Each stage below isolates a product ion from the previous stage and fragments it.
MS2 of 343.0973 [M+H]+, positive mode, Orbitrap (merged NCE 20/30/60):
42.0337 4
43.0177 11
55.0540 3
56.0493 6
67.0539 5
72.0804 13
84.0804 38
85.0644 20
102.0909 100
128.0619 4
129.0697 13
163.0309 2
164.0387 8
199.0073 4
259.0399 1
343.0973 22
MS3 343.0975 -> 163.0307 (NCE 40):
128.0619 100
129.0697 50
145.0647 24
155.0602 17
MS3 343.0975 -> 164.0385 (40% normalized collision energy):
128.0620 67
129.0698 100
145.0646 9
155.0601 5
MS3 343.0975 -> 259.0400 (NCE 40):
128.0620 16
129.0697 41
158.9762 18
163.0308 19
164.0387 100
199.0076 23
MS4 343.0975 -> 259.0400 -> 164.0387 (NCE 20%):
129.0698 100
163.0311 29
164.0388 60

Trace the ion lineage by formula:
C16H21Cl2N2O2+ -(C6H13ClN2O2)-> C10H8Cl+
C16H21Cl2N2O2+ -(C6H12ClN2O2)-> C10H9Cl+
C16H21Cl2N2O2+ -(C5H8O)-> C11H13Cl2N2O+ -(CH4ClN2O)-> C10H9Cl+
Elemental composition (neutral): C16H20Cl2N2O2. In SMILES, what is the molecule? CC1OCCC1NC(=O)NC1CC(c2ccc(Cl)c(Cl)c2)C1.
